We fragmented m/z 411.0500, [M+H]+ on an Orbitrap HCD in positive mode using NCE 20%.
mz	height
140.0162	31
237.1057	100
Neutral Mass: 410.0412
Formula: C16H19BrN4O2S
Smiles: Cc1nc(C)c(C(=O)N2CCCC(COc3ncc(Br)cn3)C2)s1
